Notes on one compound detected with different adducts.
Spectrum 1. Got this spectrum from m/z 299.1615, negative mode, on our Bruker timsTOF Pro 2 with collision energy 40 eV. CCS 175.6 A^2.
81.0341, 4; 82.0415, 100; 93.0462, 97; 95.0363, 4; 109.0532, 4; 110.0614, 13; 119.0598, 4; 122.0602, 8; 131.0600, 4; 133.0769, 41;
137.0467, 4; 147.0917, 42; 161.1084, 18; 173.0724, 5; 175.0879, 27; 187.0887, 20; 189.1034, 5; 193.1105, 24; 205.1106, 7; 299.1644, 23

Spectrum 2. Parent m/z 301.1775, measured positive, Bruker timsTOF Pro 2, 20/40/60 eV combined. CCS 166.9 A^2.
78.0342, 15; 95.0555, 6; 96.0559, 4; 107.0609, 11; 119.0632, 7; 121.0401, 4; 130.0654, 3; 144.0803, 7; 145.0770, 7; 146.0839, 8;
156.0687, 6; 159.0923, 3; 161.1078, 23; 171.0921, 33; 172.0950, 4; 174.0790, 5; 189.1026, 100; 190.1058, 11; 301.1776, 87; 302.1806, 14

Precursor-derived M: 300.1688 from 299.1615 as [M-H]-, 300.1702 from 301.1775 as [M+H]+.
Empirical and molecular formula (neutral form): C15H20N6O
Write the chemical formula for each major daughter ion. from the [M-H]- precursor, 175.0879 C10H11N2O-, 147.0917 C9H11N2-, 133.0769 C8H9N2-, 93.0462 C5H5N2-, 82.0415 C3H4N3-
Proposed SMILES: c1(N2CC(C)C(C(=O)NCc3ncnn3C)C2)ccccn1
Can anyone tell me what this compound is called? (3S,4S)-4-methyl-N-[(1-methyl-1H-1,2,4-triazol-5-yl)methyl]-1-(pyridin-2-yl)pyrrolidine-3-carboxamide
